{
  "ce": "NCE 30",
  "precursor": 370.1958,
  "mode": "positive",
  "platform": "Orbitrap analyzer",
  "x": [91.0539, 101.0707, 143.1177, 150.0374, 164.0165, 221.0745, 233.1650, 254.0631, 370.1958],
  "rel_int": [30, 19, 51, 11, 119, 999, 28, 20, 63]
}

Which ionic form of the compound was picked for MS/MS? [M+H]+
Q: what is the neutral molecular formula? C21H27N3OS
What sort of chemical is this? Organoheterocyclic compounds > Thienopyrroles
SMILES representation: CC(C)N(CCCNC(=O)c1cc2sccc2n1C)Cc1ccccc1
